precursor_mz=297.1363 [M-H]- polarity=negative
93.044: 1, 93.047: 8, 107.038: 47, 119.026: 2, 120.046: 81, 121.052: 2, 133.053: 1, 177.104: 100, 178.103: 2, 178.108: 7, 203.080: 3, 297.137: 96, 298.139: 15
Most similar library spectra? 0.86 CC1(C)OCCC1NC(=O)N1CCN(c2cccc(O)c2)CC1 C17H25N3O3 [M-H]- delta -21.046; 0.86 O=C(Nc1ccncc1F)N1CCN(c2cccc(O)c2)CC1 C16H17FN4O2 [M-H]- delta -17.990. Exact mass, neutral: 298.1430. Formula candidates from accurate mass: C8H20ClFN8O (+1.1 ppm), C16H18N4O2 (+2.0 ppm), C12H26O6S (-4.8 ppm), C11H18F4N4O (+6.4 ppm), C13H28ClO3P (-9.7 ppm); 28 CHNOPSFCl formulas within 10 ppm. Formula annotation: C16H18N4O2. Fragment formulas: 177.104 C10H13N2O-; 120.046 C7H6NO-; 93.047 C5H5N2-. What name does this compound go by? 4-(4-hydroxyphenyl)-N-(pyridin-4-yl)piperazine-1-carboxamide. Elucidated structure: O=C(Nc1ccncc1)N1CCN(c2ccc(O)cc2)CC1. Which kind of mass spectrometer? Bruker timsTOF Pro 2. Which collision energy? stepped 20/40/60 eV. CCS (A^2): 178.4.
